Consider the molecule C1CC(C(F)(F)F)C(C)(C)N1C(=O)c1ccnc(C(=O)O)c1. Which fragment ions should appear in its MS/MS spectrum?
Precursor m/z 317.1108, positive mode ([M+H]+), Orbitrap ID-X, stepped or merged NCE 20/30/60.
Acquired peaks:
317.111:41 (C14H16F3N2O3+), 289.116:65 (C13H16F3N2O2+), 271.106:2 (C13H14F3N2O+), 194.079:6 (C8H11F3NO+), 152.068:100 (C6H9F3N+), 143.118:4, 132.062:4 (C6H8F2N+), 131.066:3 (C7H9F2+), 128.087:9 (C7H11FN+), 112.075:2 (C6H10NO+), 111.060:2 (C7H8F+), 72.080:2 (C4H10N+)
